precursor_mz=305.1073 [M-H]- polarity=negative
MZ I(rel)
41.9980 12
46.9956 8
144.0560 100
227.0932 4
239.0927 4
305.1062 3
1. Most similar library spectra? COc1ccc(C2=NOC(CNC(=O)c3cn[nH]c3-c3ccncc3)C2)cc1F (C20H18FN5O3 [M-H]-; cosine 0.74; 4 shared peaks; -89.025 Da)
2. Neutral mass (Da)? 306.1150
3. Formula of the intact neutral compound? C14H18N4O2S
4. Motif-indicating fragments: 41.9980 = cyanate
5. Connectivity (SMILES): c1c(-c2ccccn2)n[nH]c1C(=O)NC(CO)CCSC
6. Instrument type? Orbitrap ID-X
7. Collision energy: 45% (normalized)
